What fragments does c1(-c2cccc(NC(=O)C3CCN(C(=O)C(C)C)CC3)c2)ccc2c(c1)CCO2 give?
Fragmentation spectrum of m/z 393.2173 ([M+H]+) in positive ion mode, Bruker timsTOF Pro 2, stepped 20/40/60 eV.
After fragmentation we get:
84.0815:165 94.0660:40 112.0762:999 182.1186:109 212.1079:37 262.1238:22 323.1763:124 393.2178:617
Ion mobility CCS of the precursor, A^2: 208.1
